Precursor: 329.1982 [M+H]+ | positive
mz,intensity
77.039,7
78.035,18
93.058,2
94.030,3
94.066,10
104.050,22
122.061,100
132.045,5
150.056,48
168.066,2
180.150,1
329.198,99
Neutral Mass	328.1899
Candidate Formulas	C16H29N2O3P (-2.0 ppm), C18H24N4O2 (+3.0 ppm), C14H29FO7 (+3.6 ppm), C13H24F4N4O (+7.0 ppm), C11H29FN6S2 (+9.2 ppm); 28 CHNOPSFCl formulas within 10 ppm
Formula	C18H24N4O2
Precursor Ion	C18H25N4O2+
Fragments	150.056 C8H8NO2+, 132.045 C8H6NO+, 122.061 C7H8NO+, 104.050 C7H6N+, 94.066 C6H8N+, 94.030 C5H4NO+, 78.035 C5H4N+
Groups	amide, pyridine, piperidine, pyrazole
Smiles	CCOc1cccnc1C(=O)N1CCC(c2cnn(CC)c2)CC1
Name	3-ethoxy-2-[4-(1-ethyl-1H-pyrazol-4-yl)piperidine-1-carbonyl]pyridine
Instrument	Bruker timsTOF Pro 2
Collision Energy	stepped 20/40/60 eV
Ccs	175.4
